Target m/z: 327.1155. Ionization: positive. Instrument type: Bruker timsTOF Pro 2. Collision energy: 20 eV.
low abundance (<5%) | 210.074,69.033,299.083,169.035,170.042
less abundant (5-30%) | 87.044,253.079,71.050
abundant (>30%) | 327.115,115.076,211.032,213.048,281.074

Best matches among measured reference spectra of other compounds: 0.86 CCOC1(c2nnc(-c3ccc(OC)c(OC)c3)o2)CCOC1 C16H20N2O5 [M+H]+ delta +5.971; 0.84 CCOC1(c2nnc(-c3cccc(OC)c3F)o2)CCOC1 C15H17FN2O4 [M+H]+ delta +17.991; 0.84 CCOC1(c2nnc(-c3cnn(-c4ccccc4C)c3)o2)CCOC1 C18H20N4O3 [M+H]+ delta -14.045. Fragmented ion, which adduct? [M+H]+. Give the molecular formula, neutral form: C15H16F2N2O4. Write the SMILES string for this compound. CCOC1(c2nnc(-c3c(F)ccc(OC)c3F)o2)CCOC1.
